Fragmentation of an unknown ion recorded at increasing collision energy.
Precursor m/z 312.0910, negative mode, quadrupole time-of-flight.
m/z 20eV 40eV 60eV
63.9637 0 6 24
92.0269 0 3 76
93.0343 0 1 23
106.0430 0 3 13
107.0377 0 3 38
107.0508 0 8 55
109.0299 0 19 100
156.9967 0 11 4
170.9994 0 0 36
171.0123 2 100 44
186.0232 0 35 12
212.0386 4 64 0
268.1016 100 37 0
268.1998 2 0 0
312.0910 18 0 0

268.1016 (C13H18NO3S-) rules the low-energy spectrum, and 109.0299 (C6H5O2-) rules the high-energy one.
Which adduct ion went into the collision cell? [M-H]-. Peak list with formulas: 268.1016 C13H18NO3S-, 212.0386 C9H10NO3S-, 186.0232 C7H8NO3S-, 171.0123 C7H7O3S-, 170.9994 C6H5NO3S-, 156.9967 C6H5O3S-, 109.0299 C6H5O2-, 107.0508 C7H7O-. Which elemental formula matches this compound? C14H19NO5S. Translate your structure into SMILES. c1(OC)cccc(S(=O)(=O)N2CC(C(=O)O)CCC2C)c1. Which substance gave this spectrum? 1-(3-methoxybenzenesulfonyl)-6-methylpiperidine-3-carboxylic acid.
